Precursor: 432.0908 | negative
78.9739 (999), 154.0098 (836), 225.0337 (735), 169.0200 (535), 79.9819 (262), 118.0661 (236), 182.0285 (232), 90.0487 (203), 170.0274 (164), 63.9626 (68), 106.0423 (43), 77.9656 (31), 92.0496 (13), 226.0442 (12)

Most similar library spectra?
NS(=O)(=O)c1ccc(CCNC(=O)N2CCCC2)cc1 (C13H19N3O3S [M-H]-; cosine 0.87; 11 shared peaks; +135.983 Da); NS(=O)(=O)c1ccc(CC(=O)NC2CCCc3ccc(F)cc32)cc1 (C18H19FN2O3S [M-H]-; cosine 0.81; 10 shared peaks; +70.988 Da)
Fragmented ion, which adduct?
[M-H]-
Possible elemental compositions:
C19H20ClN5O3S (+1.2 ppm), C22H18F3NO3S (+4.9 ppm), C16H22Cl2FN7S (-8.7 ppm); 253 CHNOPSFCl formulas within 10 ppm
Formula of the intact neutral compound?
C19H20ClN5O3S
Fragment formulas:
225.0337 C9H9N2O3S-; 79.9819 H2NO2S-; 78.9739 HNO2S-
Structure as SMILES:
Cc1cc(C)n(-c2ccc(Cl)c(C(=O)NCCc3ccc(S(N)(=O)=O)cc3)n2)n1
Instrument:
Bruker timsTOF Pro 2
CE:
60 eV
Collision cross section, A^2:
200.0
